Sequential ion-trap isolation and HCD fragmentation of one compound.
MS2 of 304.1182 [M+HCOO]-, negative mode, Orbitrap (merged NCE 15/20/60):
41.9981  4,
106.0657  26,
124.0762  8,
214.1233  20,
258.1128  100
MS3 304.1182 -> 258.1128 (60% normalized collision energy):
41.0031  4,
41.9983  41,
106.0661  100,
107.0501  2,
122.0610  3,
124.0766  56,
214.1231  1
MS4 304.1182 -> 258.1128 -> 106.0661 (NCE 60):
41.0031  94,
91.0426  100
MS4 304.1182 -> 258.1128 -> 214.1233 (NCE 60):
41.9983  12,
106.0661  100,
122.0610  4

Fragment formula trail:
C16H18NO5- -(CH2O2)-> C15H16NO3- -(C8H8O3)-> C7H8N-
C16H18NO5- -(CH2O2)-> C15H16NO3- -(CO2)-> C14H16NO-
Question: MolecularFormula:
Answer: C15H17NO3
Question: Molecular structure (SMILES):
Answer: Cc1ccc(NC(=O)C2C3CCCC32)cc1C(=O)O
